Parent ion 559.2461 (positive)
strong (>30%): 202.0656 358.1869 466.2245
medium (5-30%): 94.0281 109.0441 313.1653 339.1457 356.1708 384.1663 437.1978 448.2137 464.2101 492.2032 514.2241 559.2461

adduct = [M+H]+
formula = C30H31FN6O4
fragments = 466.2245 C25H29FN5O3+, 358.1869 C18H24N5O3+, 109.0441 C7H6F+
groups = amide; methoxy; benzene ring; pyrazole; aryl fluoride
smiles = COc1c(C)cc(NC(=O)c2nn(Cc3ccc(F)cc3)c3c2CN(C(=O)c2ccc[nH]2)CC3(C)C(N)=O)cc1C
instrument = Orbitrap ID-X
collision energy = NCE 20
